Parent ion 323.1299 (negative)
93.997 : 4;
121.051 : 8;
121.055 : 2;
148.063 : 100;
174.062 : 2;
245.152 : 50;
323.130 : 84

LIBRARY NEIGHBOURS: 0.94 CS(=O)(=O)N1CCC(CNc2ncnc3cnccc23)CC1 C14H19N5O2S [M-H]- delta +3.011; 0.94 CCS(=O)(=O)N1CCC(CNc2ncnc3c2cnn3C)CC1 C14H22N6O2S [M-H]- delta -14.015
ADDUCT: [M-H]-
FORMULA: C13H20N6O2S
GROUPS: sulfonamide; piperidine; pyrazole; pyrimidine
SMILES: O=S(C)(=O)N1CCC(CNc2ncnc3c2cnn3C)CC1
NAME: N-[(1-methanesulfonylpiperidin-4-yl)methyl]-1-methyl-1H-pyrazolo[3,4-d]pyrimidin-4-amine
INSTRUMENT: Bruker timsTOF Pro 2
COLLISION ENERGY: 20/40/60 eV combined
CCS: 175.8
